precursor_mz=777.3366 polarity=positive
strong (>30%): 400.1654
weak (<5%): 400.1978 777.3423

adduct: [2M+Na]+
formula: C22H23N3O3
instrument: Bruker timsTOF Pro 2
collision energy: 20 eV
ccs: 276.5
